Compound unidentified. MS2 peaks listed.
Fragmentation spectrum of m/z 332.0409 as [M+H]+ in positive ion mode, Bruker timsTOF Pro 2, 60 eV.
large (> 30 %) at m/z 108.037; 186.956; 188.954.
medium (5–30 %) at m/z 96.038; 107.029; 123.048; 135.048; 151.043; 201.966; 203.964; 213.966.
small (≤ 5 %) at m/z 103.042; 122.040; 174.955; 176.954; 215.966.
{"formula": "C12H15BrFN3O2", "smiles": "CN(C)C(=O)CNC(C(N)=O)c1ccc(Br)cc1F"}
